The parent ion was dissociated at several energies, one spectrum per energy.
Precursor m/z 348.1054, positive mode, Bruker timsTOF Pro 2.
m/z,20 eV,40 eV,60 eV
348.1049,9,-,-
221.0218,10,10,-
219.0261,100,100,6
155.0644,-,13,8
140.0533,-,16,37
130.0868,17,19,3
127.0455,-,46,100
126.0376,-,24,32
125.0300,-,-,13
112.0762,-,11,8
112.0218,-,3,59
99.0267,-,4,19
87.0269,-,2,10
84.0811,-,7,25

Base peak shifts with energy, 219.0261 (C7H11N2O2S2+) first, then 127.0455 (C6H9NS+) at the top of the ramp.
Question: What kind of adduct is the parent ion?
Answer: [M+H]+
Question: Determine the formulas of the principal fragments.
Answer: 219.0261 C7H11N2O2S2+, 155.0644 C7H11N2S+, 140.0533 C7H10NS+, 130.0868 C6H12NO2+, 127.0455 C6H9NS+, 126.0376 C6H8NS+, 125.0300 C6H7NS+, 112.0762 C6H10NO+
Question: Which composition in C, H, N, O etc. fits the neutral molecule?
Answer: C13H21N3O4S2
Question: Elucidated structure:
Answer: CCc1cnc(CCNS(=O)(=O)N2CCCC(C(=O)O)C2)s1
